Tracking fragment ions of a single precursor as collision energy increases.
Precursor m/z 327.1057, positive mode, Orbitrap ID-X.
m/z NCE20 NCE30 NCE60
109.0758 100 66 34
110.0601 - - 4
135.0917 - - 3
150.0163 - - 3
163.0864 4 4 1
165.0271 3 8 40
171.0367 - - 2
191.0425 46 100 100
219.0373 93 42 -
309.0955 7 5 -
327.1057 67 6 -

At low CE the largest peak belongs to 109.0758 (C6H9N2+); by high CE, 191.0425 (C7H6F3N2O+) is largest.
{"adduct": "[M+H]+", "fragments": "219.0373 C8H6F3N2O2+, 191.0425 C7H6F3N2O+, 165.0271 C5H4F3N2O+, 109.0758 C6H9N2+", "formula": "C14H13F3N4O2", "smiles": "Cc1ccc(NC(=O)C(C)n2nc(C(F)(F)F)ccc2=O)nc1"}
